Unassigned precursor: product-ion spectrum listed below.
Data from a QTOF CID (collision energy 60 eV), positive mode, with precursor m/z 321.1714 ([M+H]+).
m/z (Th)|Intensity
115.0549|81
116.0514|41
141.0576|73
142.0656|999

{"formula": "C19H20N4O", "smiles": "O=C(Cc1cccc2cccnc12)N1CCCC1Cn1cccn1"}
